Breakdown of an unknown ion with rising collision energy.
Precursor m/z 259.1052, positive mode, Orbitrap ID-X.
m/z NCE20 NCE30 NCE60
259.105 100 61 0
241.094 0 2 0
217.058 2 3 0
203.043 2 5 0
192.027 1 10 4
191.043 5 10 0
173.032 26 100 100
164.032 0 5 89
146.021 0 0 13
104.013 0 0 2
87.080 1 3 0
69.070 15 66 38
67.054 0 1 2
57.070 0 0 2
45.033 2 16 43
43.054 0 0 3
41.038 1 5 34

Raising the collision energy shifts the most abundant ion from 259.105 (C12H14F3N2O+) to 173.032 (C7H4F3N2+).
1. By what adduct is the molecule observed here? [M+H]+
2. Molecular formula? C12H13F3N2O
3. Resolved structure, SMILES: O1CC(C(C)C)N=C1c1cc(C(F)(F)F)ccn1
4. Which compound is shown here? (S)-4-Isopropyl-2-(4-(trifluoromethyl)pyridin-2-yl)-4,5-dihydrooxazole
